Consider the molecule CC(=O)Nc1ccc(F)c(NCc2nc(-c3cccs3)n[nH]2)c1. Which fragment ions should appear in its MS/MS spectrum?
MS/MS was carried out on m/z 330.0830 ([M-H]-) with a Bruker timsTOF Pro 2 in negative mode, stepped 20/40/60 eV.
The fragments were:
strong (>30%): 125.0532 [C6H6FN2-] 330.0854 [C15H13FN5OS-]
medium (5-30%): 167.0637 [C8H8FN2O-] 167.0678 174.0616 268.0631 310.0778 [C15H12N5OS-]
weak (<5%): 155.0468
